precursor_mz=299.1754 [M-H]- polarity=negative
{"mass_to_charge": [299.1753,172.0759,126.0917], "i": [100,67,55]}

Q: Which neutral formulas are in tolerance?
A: C13H25ClN6 (-0.8 ppm), C11H21FN8O (+1.5 ppm), C18H24N2O2 (-3.7 ppm), C9H26FN6O2P (-4.0 ppm), C10H26ClFN6O (-4.6 ppm); 9 CHNOPSFCl formulas within 5 ppm
Q: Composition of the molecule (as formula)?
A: C18H24N2O2
Q: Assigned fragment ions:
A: 172.0759 C11H10NO-, 126.0917 C7H12NO-
Q: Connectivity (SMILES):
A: Cc1ccc(N2CC(NC(=O)C3CCCCC3)CC2=O)cc1
Q: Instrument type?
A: Orbitrap ID-X
Q: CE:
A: NCE 20
